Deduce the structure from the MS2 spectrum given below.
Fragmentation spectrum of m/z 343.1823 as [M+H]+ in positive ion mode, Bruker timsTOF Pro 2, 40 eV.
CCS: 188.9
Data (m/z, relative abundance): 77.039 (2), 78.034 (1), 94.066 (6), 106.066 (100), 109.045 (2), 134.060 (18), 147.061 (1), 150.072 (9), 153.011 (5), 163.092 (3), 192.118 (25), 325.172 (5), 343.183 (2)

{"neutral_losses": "H2O (water) to 325.172", "formula": "C20H23FN2O2", "smiles": "O=C(CCc1ccncc1)N1CCC(O)(Cc2ccccc2F)CC1", "name": "1-{4-[(2-fluorophenyl)methyl]-4-hydroxypiperidin-1-yl}-3-(pyridin-4-yl)propan-1-one"}
